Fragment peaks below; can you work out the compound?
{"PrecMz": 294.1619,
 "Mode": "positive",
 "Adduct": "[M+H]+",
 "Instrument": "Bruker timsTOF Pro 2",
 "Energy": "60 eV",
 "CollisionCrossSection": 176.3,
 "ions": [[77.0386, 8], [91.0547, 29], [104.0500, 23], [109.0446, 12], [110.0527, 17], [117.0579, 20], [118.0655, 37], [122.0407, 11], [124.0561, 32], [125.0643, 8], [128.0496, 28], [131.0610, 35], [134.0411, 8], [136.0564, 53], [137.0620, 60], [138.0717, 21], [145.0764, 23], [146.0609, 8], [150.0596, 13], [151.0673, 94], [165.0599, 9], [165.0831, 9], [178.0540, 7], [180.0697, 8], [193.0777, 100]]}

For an [M+H]+ ion, the uncharged species has mass 294.1619 - 1.0073 = 293.1546 Da.
How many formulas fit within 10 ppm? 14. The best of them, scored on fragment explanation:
C16H24NO2P +0.5 ppm, 66%
C15H20FN3O2 +2.3 ppm, 100%
C10H23N5O3S +8.4 ppm, 73%
Most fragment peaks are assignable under C15H20FN3O2, so it is kept (+2.3 ppm, RDBE 7).
Interpretation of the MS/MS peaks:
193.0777 C10H10FN2O+, loss of C5H11NO
151.0673 C8H8FN2+, loss of C7H13NO2
145.0764 C9H9N2+, loss of C6H12FNO2
136.0564 C8H7FN+, loss of C7H14N2O2
128.0496 C9H6N+, loss of C6H15FN2O2
124.0561 C7H7FN+, loss of C8H14N2O2
118.0655 C8H8N+, loss of C7H13FN2O2
104.0500 C7H6N+, loss of C8H15FN2O2
91.0547 C7H7+, loss of C8H14FN3O2; benzyl/tropylium
Bond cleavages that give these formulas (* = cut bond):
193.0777 *CNc1cc2c(cc1F)NC(=O)CC2
All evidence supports C15H20FN3O2 with the connectivity CCC(C)NC(=O)CNc1cc2c(cc1F)NC(=O)CC2.
